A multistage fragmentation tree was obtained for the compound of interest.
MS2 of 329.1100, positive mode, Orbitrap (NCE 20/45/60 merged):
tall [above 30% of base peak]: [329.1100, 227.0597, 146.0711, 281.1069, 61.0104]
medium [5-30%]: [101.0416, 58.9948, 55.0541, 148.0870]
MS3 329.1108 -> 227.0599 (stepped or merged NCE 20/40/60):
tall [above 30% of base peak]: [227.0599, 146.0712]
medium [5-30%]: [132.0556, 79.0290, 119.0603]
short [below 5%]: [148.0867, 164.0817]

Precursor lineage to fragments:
C13H21N4O2S2+ -(C5H10S)-> C8H11N4O2S+
Q: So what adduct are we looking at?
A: [M+H-H2O]+
Q: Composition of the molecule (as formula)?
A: C13H22N4O3S2
Q: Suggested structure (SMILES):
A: CSCC(C)(O)CNc1ccc(S(=O)(=O)NCC2CC2)nn1
